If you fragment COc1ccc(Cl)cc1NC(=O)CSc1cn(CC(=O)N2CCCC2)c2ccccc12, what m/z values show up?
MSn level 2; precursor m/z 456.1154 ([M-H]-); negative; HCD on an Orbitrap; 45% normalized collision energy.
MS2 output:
# +++ > 30 %
140.9978, 147.0139, 156.0213, 160.0217, 167.9848, 228.0112
# ++ 5–30 %
174.0375 [C10H8NS-], 188.0160, 200.0166 [C11H6NOS-], 259.0896
